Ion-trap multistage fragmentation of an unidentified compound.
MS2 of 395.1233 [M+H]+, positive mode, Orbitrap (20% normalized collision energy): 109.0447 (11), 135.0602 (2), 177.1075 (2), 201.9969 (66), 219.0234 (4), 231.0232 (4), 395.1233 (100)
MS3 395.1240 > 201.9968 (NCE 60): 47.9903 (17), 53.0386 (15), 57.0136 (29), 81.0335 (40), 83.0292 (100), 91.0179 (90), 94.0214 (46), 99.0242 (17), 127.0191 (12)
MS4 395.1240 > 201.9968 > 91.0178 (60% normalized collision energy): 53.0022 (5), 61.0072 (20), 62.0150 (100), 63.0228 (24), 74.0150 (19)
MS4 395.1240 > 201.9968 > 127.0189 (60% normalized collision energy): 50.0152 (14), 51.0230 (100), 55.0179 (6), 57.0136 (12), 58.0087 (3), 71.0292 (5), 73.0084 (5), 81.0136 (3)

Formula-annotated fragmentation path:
C19H21F2N2O3S+ -(C12H16FN)-> C7H5FNO3S+ -(CH2FNO2S)-> C6H3O+
FORMULA	C19H20F2N2O3S
SMILES	NS(=O)(=O)c1cc(C(=O)N2CCCCC2Cc2ccc(F)cc2)ccc1F
